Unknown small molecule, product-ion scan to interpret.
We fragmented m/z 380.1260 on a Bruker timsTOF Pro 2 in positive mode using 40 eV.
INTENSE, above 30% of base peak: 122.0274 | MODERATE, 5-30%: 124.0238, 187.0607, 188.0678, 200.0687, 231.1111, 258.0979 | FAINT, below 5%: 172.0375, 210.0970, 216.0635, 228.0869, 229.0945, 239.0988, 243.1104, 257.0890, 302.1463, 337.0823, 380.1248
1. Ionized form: [M+H]+
2. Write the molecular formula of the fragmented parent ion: C15H21F3N3O3S+
3. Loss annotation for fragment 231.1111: C4H7NO3S
4. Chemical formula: C15H20F3N3O3S
5. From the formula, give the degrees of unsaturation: 6
6. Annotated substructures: amide, aniline nitrogen, sulfonamide, benzene ring, piperazine, trifluoromethyl
7. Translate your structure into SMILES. CN(CC(=O)N1CCN(c2cccc(C(F)(F)F)c2)CC1)S(C)(=O)=O
